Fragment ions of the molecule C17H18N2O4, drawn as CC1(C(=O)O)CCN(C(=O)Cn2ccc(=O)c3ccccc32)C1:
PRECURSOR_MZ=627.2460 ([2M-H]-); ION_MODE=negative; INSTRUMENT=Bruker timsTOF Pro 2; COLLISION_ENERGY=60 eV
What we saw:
#1 128.0714:55 "C6H10NO2-"
#2 144.0446:9 "C9H6NO-"
#3 158.0610:100 "C10H8NO-"
#4 184.0407:42 "C11H6NO2-"
#5 269.1294:50 "C16H17N2O2-"
#6 283.1086:8 "C16H15N2O3-"
#7 313.1188:42 "C17H17N2O4-"
CCS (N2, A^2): 245.6
